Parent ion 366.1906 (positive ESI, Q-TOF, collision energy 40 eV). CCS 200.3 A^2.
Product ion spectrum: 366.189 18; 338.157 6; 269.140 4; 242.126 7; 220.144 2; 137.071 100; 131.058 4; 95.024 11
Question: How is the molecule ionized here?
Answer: [M+Na]+
Question: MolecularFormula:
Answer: C18H25N5O2
Question: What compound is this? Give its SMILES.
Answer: CCCn1cc(C(=O)N2CCCCC2c2nnc(C3CCC3)o2)cn1
